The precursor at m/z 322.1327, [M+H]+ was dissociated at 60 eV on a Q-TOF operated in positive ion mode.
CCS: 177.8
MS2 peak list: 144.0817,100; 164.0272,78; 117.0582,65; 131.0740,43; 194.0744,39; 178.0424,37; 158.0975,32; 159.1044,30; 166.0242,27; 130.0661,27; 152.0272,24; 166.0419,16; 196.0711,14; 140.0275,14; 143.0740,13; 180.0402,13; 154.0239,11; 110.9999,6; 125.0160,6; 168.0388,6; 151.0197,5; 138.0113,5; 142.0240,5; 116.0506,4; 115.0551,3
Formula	C16H20ClN3O2
Smiles	CC1(C)CN(CC(=O)N2CCNC(=O)C2)c2cccc(Cl)c21
